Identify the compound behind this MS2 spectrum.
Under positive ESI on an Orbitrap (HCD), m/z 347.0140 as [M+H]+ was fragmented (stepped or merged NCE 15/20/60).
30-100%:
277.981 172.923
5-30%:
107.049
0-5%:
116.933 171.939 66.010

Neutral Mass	346.0065
Precursor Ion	C14H12BrN4O2+
Fragments	277.981 C12H9BrNO2+; 172.923 C5H2BrO2+; 116.933 C3H2Br+
Formula	C14H11BrN4O2
Rdbe	11
Groups	amide, benzene ring, furan, aryl bromide
Smiles	N(C(=O)c1ccc(Br)o1)c1ccc(Cn2cncn2)cc1
